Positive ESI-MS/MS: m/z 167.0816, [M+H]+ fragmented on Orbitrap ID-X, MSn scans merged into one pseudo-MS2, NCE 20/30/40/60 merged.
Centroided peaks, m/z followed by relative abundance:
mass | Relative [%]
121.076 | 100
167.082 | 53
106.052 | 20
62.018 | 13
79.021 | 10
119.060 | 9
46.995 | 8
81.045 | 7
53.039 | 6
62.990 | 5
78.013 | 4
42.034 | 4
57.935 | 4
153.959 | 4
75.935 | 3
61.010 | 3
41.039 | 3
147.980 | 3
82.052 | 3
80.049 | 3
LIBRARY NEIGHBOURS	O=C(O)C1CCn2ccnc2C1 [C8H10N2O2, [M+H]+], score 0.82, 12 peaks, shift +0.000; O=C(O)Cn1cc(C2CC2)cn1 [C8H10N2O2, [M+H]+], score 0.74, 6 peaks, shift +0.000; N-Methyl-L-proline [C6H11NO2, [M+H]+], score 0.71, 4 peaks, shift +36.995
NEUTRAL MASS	166.0742
CANDIDATE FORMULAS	C8H10N2O2 (+0.6 ppm)
FORMULA	C8H10N2O2
SMILES	O=C(O)C1CCCn2ccnc21
